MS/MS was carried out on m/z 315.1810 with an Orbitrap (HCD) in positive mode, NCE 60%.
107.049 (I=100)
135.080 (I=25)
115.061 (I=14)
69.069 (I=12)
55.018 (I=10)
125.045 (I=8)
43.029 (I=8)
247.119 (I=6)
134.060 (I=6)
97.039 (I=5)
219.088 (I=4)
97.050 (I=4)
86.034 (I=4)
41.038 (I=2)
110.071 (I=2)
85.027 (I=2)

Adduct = [M+H]+
Neutral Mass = 314.1743
Formula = C17H22N4O2
Diagnostic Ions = 107.049 = hydroxybenzyl
Smiles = CCOc1ccc(Cc2n[nH]c(NC3CCCC3)nc2=O)cc1
